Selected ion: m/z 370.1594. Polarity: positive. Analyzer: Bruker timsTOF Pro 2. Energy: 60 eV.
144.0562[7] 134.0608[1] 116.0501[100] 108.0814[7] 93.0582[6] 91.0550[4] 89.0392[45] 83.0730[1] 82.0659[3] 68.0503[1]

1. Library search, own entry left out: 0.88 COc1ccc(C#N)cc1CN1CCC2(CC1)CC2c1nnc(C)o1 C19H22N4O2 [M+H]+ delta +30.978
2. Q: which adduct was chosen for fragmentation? [M+H]+
3. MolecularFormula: C20H23N3O2S
4. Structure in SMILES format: Cc1cccc(NC2CCN(S(=O)(=O)c3ccc(C#N)c(C)c3)CC2)c1
